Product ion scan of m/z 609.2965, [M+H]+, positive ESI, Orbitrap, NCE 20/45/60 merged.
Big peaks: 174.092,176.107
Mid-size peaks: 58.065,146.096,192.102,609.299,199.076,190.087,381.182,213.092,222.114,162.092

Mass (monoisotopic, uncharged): 608.2886
Formula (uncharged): C37H40N2O6
Formula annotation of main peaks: 58.065 C3H8N+
Single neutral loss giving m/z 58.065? C34H33NO6
Connectivity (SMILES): COc1cc2c3cc1Oc1c(OC)c(OC)cc4c1C(Cc1ccc(O)c(c1)Oc1ccc(cc1)CC3N(C)CC2)N(C)CC4
Q: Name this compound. Berbamine
Associated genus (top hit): Berberis
